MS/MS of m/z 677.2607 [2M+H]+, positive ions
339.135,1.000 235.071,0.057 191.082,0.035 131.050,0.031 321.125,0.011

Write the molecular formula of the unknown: C19H18N2O4
Resolved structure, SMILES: N1CCN(C(=O)c2ccc(C(=O)O)cc2)C(c2ccccc2)CC1=O
Identity: 4-(5-oxo-7-phenyl-1,4-diazepane-1-carbonyl)benzoic acid
Instrument: Bruker timsTOF Pro 2
Collision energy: 20 eV
Collision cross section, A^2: 259.1
